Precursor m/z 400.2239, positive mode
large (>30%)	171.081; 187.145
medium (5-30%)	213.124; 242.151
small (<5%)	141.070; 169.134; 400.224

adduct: [M+H]+
formula: C22H29N3O4
fragments: 242.151 C11H20N3O3+; 213.124 C10H17N2O3+; 187.145 C9H19N2O2+; 171.081 C12H11O+; 169.134 C9H17N2O+
smiles: COc1ccc2ccccc2c1CNC(=O)N1CCCC(O)(CC(=O)N(C)C)C1
instrument: Bruker timsTOF Pro 2
collision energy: 20 eV
ccs: 190.0
